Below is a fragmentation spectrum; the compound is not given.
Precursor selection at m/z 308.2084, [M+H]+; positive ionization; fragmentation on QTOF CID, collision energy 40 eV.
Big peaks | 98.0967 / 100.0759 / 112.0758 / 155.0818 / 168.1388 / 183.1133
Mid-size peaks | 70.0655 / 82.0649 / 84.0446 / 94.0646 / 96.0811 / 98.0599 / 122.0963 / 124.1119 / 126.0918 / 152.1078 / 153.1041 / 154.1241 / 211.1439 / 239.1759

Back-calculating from [M+H]+, 308.2084 - 1.0073 yields a neutral mass of 307.2011 Da.
Within 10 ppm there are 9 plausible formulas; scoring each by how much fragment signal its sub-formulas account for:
C15H25N5O2 +1.0 ppm, 99%
C12H26FN5O3 -2.7 ppm, 85%
C10H26ClN9 +3.8 ppm, 51%
C13H30N3O3P -4.4 ppm, 61%
C15H30FNO2S +9.7 ppm, 65%
Formula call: C15H25N5O2 | +1.0 ppm | RDBE 6
Working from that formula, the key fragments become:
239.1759 C13H23N2O2+, loss of C2H3N3
183.1133 C9H15N2O2+, loss of C6H11N3
168.1388 C10H18NO+, loss of C5H8N4O
155.0818 C7H11N2O2+, loss of C8H15N3
152.1078 C9H14NO+, loss of C6H12N4O
126.0918 C7H12NO+, loss of C8H14N4O
112.0758 C6H10NO+, loss of C9H16N4O
100.0759 C5H10NO+, loss of C10H16N4O; methylene-morpholinium
98.0967 C6H12N+, loss of C9H14N4O2
Product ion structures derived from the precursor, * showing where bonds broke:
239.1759 *CCC(=O)N1CC(CC)C(N2CCOCC2)C1
183.1133 *C(=O)N1CC(*)C(N2CCOCC2)C1
168.1388 *CC(CC)C(C*)N1CCOCC1
152.1078 *CCC(=O)N1CC(*)C(CC)C1
What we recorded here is 1-[3-ethyl-4-(morpholin-4-yl)pyrrolidin-1-yl]-3-(1H-1,2,3-triazol-1-yl)propan-1-one, with formula C15H25N5O2 and SMILES CCC1CN(C(=O)CCn2ccnn2)CC1N1CCOCC1.
Record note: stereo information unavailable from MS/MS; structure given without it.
